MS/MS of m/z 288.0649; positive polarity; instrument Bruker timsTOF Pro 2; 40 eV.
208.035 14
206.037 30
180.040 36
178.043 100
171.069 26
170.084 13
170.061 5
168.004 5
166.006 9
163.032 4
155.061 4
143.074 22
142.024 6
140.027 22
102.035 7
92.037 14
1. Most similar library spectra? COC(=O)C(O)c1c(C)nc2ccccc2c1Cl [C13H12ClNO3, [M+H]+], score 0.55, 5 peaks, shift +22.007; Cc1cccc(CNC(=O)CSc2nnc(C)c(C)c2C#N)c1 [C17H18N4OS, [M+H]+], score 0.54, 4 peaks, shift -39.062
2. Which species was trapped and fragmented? [M+H]+
3. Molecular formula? C13H10ClN5O
4. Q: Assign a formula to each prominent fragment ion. 166.006 C8H5ClNO+, 140.027 C7H7ClN+, 102.035 C7H4N+
5. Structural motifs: amide; benzene ring; pyridine; aryl chloride
6. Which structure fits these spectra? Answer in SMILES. Cc1cc(Cl)ccc1NC(=O)c1ccc2nnnn2c1
